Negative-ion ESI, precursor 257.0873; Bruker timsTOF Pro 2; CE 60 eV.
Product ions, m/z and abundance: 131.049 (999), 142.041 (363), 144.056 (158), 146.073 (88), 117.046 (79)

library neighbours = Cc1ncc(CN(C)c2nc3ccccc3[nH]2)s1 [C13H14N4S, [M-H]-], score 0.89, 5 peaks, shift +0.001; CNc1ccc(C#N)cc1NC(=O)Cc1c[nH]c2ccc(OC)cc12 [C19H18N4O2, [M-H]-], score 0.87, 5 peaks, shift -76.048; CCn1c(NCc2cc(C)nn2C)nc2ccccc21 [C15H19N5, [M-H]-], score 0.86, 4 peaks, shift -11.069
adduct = [M-H]-
formula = C13H14N4S
fragments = 144.056 C8H6N3-, 142.041 C8H4N3-, 131.049 C7H5N3-
smiles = c12ccccc1[nH]c(N(C)Cc1scnc1C)n2
name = N-methyl-N-[(4-methyl-1,3-thiazol-5-yl)methyl]-1H-1,3-benzodiazol-2-amine
